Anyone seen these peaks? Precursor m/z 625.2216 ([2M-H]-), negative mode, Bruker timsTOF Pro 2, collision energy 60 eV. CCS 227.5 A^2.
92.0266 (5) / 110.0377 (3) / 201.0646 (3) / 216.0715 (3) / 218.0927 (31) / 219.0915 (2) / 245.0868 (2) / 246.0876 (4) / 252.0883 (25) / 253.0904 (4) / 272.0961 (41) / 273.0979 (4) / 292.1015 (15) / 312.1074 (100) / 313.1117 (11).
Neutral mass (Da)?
313.1150
Which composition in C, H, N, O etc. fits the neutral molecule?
C13H14F3N5O
Which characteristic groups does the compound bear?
amide; piperidine; imidazole; pyrazole; trifluoromethyl
What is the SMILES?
O=C(c1cc[nH]n1)N1CCCC(c2ncc(C(F)(F)F)[nH]2)C1
